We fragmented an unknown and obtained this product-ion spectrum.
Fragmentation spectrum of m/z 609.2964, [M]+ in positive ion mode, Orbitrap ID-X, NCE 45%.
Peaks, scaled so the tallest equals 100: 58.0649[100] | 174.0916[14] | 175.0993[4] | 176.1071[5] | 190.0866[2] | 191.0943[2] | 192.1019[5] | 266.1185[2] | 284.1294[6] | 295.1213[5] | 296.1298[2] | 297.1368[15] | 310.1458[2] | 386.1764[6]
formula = C37H41N2O6+
class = Organic oxygen compounds > Organooxygen compounds > Ethers
smiles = C1c2ccc(cc2)Oc2c(O)c(OC)cc3c2C(Cc2ccc(O)c(c2)Oc2cc4c(cc2OC)CCN(C)C14)[N+](C)(C)CC3
name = tubocurarine chloride
